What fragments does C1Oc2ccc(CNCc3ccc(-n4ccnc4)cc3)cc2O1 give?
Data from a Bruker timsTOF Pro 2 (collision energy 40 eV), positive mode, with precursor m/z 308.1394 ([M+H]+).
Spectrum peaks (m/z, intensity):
104.0500 , 3 | 105.0578 , 14 | 130.0652 , 4 | 131.0733 , 4 | 135.0451 , 8 | 144.0688 , 42 | 157.0766 , 14 | 158.0846 , 100 | 172.0876 , 61 | 186.1030 , 2 | 280.1447 , 4 | 308.1405 , 47
